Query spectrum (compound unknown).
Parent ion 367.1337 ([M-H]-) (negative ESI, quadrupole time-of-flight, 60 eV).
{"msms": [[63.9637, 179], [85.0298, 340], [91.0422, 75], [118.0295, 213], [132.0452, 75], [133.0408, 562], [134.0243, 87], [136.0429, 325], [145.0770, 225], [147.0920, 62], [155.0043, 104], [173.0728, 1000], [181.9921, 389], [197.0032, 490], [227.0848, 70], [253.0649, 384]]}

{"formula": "C17H24N2O5S", "smiles": "CCOC(=O)C1(C(=O)Nc2cccc(S(=O)(=O)NC(C)(C)C)c2)CC1", "name": "ethyl 1-{[3-(tert-butylsulfamoyl)phenyl]carbamoyl}cyclopropane-1-carboxylate"}
